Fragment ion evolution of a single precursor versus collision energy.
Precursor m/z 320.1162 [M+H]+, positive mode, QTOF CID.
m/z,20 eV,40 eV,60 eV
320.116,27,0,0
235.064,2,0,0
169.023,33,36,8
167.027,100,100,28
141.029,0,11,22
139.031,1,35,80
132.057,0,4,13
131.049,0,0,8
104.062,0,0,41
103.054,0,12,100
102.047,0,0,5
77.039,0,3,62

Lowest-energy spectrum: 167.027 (C9H8ClO+) on top. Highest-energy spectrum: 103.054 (C8H7+) on top.
Assigned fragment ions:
167.027 C9H8ClO+; 139.031 C8H8Cl+; 104.062 C8H8+; 103.054 C8H7+; 77.039 C6H5+
Suggest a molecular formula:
C16H18ClN3O2
Assigned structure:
OC1CC(NCc2cc(Cl)cc3c2OCC3)C1n1cccn1
